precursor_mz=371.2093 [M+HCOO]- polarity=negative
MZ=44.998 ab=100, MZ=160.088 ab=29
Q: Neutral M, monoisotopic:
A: 326.2107
Q: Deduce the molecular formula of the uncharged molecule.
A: C19H26N4O
Q: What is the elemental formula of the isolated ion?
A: C20H27N4O3-
Q: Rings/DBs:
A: 9
Q: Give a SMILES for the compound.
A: OC1CC(Cn2ccnc2)CC1NCc1cccc2c1NCCC2
Q: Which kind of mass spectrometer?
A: Orbitrap ID-X
Q: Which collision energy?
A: NCE 60
